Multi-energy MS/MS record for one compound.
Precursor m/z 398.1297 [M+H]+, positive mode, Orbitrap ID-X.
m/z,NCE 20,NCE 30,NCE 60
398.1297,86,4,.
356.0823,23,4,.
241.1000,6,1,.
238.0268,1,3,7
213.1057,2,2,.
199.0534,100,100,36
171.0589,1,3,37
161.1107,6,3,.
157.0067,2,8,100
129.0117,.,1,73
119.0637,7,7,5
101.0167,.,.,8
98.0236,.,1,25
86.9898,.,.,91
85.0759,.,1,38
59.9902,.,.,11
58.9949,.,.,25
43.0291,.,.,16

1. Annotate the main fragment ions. 356.0823 C15H19ClN3O3S+, 199.0534 C8H11N2O2S+, 171.0589 C7H11N2OS+, 98.0236 C4H4NO2+, 86.9898 C3H3OS+, 85.0759 C4H9N2+, 59.9902 CH2NS+, 58.9949 C2H3S+
2. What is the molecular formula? C18H24ClN3O3S
3. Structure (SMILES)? COc1ccc(Cl)cc1NC(=O)CC1SC(=NC(C)C)N(C(C)C)C1=O
4. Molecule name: N-(5-chloro-2-methoxyphenyl)-2-[3-isopropyl-2-(isopropylimino)-4-oxo-1,3-thiazolidin-5-yl]acetamide
